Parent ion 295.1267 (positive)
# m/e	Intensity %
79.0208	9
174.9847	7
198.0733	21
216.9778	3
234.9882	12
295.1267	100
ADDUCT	[M+Na]+
CANDIDATE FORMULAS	C12H20N2O5 (+0.9 ppm), C10H22F2N2O2S (+1.7 ppm), C13H24N2S2 (-2.2 ppm); 10 CHNOPSFCl formulas within 5 ppm
FORMULA	C12H20N2O5
SMILES	COC(=O)NC(C(=O)N1CCCC1C(=O)O)C(C)C
INSTRUMENT	Orbitrap ID-X
COLLISION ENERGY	NCE 20/30/60 merged
